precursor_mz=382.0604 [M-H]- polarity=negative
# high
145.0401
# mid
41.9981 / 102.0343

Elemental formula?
C19H14ClN3O4
Precursor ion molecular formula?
C19H13ClN3O4-
Annotate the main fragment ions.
145.0401 C8H5N2O-, 102.0343 C7H4N-, 41.9981 CNO-
Loss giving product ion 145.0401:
C11H8ClNO3
Annotated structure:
O=C(OC1CCN(c2ccccc2Cl)C1=O)c1n[nH]c(=O)c2ccccc12
Which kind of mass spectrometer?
Orbitrap ID-X
Energy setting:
NCE 60
